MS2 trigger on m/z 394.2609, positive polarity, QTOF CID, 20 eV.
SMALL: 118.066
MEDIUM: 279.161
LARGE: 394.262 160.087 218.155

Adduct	[M+H]+
Formula	C23H31N5O
Smiles	n1(C)nc(C)c2cc(CNCc3ccccc3CN3CC(C)OC(C)C3)cnc21
